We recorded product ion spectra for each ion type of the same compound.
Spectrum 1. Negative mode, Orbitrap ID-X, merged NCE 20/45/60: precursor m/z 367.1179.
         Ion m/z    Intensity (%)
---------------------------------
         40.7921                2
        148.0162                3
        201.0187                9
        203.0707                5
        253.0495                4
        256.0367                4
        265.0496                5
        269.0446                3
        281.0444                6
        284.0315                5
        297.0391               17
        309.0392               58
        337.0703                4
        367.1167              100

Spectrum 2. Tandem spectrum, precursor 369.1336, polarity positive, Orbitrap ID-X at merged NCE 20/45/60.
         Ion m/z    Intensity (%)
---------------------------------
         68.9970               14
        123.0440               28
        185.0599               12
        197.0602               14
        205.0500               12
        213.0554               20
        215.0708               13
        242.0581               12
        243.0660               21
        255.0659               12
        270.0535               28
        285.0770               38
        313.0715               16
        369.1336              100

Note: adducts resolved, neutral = 368.1252 from 367.1179 as [M-H]-; 368.1263 from 369.1336 as [M+H]+.
FORMULA: C21H20O6
FRAGMENTS: from the [M+H]+ precursor, 313.0715 C17H13O6+, 285.0770 C16H13O5+, 270.0535 C15H10O5+, 243.0660 C14H11O4+, 213.0554 C13H9O3+
CLASS: Phenylpropanoids and polyketides > Isoflavonoids > Hydroxyisoflavonoids
SMILES: COc1c(CC=C(C)C)c(O)cc2oc(=O)c(-c3ccc(O)cc3O)cc12
NAME: Glycycoumarin
MAIN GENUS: Glycyrrhiza
